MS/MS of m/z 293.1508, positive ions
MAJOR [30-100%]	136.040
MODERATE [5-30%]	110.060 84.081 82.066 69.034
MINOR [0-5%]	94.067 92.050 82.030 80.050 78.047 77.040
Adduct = [M+H]+
Formula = C15H20N2O4
Fragments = 136.040 C7H6NO2+, 110.060 C6H8NO+, 84.081 C5H10N+, 82.066 C5H8N+, 82.030 C4H4NO+, 80.050 C5H6N+, 69.034 C4H5O+
Diagnostic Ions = 84.081 = tetrahydropyridinium (piperidine type)
Groups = ester; amide; piperidine
Smiles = CCOC(=O)C1CCN(C(=O)c2cc(C3CC3)on2)CC1
Name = ethyl 1-(5-cyclopropyl-1,2-oxazole-3-carbonyl)piperidine-4-carboxylate
Instrument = Bruker timsTOF Pro 2
Collision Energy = 60 eV
